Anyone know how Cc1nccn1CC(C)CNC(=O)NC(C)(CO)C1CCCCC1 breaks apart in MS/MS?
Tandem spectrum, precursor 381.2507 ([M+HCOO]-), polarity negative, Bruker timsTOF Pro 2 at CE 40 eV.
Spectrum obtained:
182.1188 <100.0%>
156.1402 <72.3%>
154.1238 <52.0%>
81.0463 <49.5%>
335.2468 <5.0%>
111.0802 <2.8%>
Ion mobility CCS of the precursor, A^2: 196.4
